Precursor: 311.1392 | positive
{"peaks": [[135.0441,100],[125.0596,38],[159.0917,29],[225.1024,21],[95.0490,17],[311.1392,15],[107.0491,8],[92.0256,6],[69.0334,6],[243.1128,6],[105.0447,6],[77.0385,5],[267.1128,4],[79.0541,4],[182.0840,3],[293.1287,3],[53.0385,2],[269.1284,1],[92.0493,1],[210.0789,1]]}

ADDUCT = [M+H]+
FORMULA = C18H18N2O3
FRAGMENTS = 225.1024 C14H13N2O+; 159.0917 C10H11N2+; 135.0441 C8H7O2+
SMILES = COc1cccc(C(=O)N2c3ccccc3NC(=O)CC2C)c1
INSTRUMENT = Orbitrap ID-X
COLLISION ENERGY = NCE 15/20/60 merged
